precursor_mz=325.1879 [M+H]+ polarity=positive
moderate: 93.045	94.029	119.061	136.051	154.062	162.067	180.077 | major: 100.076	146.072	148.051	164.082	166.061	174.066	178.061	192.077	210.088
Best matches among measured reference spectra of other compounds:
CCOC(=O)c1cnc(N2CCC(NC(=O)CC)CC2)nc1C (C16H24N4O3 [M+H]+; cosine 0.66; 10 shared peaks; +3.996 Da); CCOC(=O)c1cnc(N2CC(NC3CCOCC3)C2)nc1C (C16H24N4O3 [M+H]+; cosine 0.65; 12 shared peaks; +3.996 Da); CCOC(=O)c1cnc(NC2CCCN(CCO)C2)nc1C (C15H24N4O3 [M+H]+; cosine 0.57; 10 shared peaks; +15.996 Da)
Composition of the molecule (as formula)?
C15H24N4O4
Assigned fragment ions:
210.088 C9H12N3O3+; 192.077 C9H10N3O2+; 178.061 C8H8N3O2+; 166.061 C7H8N3O2+; 100.076 C5H10NO+
Rings/DBs:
6
Which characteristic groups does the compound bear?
ester, alcohol, tertiary amine, morpholine, pyrimidine
What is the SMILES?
CCOC(=O)c1cnc(NC(CO)CN2CCOCC2)nc1C
Instrument:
Bruker timsTOF Pro 2
Energy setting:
60 eV
CCS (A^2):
180.5
